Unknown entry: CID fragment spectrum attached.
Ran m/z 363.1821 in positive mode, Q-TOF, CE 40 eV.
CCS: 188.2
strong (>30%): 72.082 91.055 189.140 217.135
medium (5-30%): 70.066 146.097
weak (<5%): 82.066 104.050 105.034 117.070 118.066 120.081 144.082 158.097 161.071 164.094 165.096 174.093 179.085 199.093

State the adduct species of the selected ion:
[M+H]+
Write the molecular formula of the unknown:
C21H22N4O2
Identify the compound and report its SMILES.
CN(Cc1noc(-c2ccccc2)n1)C1CCN(Cc2ccccc2)C1=O
Proper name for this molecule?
1-benzyl-3-{methyl[(5-phenyl-1,2,4-oxadiazol-3-yl)methyl]amino}pyrrolidin-2-one
